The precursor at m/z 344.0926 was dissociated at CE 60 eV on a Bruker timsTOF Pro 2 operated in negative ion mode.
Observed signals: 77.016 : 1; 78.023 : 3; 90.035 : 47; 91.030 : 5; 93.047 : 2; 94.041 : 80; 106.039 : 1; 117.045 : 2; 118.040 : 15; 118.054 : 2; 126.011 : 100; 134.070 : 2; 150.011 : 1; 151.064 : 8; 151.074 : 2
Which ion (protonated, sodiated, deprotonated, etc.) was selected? [M-H]-
Annotated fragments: 126.011 C6H5ClN-, 118.040 C6H4N3-, 94.041 C4H4N3-, 91.030 C5H3N2-, 90.035 C6H4N-, 78.023 C4H2N2-
State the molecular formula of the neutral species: C16H16ClN5O2
Inferred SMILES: CNC(=O)c1ccc(NC2CC(=O)N(c3ccccc3Cl)C2)nn1
Substance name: 6-{[1-(2-chlorophenyl)-5-oxopyrrolidin-3-yl]amino}-N-methylpyridazine-3-carboxamide
